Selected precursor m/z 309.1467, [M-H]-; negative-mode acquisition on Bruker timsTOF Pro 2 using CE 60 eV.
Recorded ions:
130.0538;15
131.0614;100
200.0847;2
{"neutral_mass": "310.1542", "formula": "C16H18N6O", "fragments": "131.0614 C8H7N2-; 130.0538 C8H6N2-", "smiles": "CCc1nnc2n1CCN(C(=O)c1cc(C)cc3c[nH]nc13)C2", "name": "7-{3-ethyl-5H,6H,7H,8H-[1,2,4]triazolo[4,3-a]pyrazine-7-carbonyl}-5-methyl-2H-indazole"}
